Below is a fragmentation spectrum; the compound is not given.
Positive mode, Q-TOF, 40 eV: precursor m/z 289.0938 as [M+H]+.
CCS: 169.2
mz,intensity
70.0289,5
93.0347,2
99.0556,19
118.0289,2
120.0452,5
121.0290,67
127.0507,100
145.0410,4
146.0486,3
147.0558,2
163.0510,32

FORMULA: C13H12N4O4
SMILES: c1cc(OCC(=O)N2CCNC2=O)ccc1-c1nnco1
